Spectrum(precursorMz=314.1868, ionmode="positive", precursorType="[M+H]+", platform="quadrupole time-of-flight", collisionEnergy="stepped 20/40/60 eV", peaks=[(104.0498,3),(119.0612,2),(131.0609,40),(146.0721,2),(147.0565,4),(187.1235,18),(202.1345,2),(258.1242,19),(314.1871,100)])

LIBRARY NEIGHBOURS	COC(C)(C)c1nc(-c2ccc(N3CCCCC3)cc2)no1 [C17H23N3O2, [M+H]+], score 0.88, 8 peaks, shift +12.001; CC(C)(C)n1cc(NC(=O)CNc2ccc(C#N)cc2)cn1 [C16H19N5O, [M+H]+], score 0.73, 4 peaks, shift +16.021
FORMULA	C18H23N3O2
FRAGMENTS	258.1242 C14H16N3O2+, 187.1235 C12H15N2+, 131.0609 C8H7N2+
RDBE	9
SMILES	c1cc(N2CCCCC2)ccc1-c1noc(C2CCCCO2)n1
